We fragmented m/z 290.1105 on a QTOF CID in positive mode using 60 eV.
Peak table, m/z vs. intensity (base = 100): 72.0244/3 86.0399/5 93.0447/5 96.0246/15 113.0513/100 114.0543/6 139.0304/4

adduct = [M+H]+
neutral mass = 289.1027
precursor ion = C15H14F2N3O+
fragments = 113.0513 C5H6FN2+; 96.0246 C5H3FN+; 93.0447 C5H5N2+
formula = C15H13F2N3O
rdbe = 10
groups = urea; benzene ring; pyridine; aryl fluoride
smiles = O=C(Nc1ccncc1F)NC1CC1c1ccccc1F
